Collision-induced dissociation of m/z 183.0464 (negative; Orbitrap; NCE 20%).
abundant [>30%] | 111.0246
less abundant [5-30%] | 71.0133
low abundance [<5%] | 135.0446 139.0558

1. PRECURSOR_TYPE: [M-H]-
2. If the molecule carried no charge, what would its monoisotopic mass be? 184.0536
3. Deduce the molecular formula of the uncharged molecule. C9H9FO3
4. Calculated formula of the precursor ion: C9H8FO3-
5. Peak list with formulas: 135.0446 C8H7O2-, 111.0246 C6H4FO-, 71.0133 C3H3O2-
6. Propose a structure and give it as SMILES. CC(Oc1ccccc1F)C(=O)O
7. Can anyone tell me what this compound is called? 2-(2-fluorophenoxy)propanoic acid
